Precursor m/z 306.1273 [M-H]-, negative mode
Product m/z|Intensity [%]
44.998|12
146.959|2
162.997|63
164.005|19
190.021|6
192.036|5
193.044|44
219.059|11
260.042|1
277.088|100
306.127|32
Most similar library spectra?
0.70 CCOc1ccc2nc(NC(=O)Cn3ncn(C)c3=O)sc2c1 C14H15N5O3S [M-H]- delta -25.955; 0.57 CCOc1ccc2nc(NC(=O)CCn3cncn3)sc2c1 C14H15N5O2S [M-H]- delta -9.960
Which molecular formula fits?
C15H21N3O2S
Proposed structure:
c1(SCCN2CCOCC2)nc2ccc(OCC)cc2[nH]1
Any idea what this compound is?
Fabomotizole
MS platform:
Orbitrap ID-X
Collision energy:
NCE 30
